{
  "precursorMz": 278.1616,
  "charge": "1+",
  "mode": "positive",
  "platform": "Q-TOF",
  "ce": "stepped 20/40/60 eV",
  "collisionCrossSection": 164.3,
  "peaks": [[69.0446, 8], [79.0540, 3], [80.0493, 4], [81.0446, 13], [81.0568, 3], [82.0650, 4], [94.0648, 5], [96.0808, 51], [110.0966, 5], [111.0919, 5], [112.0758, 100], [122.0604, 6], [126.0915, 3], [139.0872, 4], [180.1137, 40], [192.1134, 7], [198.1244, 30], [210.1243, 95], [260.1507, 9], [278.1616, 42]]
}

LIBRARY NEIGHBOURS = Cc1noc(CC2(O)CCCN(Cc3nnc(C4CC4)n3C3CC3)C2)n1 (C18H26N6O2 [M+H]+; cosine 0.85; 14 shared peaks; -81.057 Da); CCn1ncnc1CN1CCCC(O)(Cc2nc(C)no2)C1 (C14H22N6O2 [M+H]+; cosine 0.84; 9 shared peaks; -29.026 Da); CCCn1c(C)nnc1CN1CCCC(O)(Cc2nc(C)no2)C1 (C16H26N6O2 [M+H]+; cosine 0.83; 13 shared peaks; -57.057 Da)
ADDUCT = [M+H]+
NEUTRAL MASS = 277.1539
FORMULA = C13H19N5O2
FRAGMENTS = 210.1243 C10H16N3O2+, 112.0758 C6H10NO+, 96.0808 C6H10N+
SMILES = Cc1noc(CC2(O)CCCN(Cc3ncc[nH]3)C2)n1
NAME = 1-[(1H-imidazol-2-yl)methyl]-3-[(3-methyl-1,2,4-oxadiazol-5-yl)methyl]piperidin-3-ol
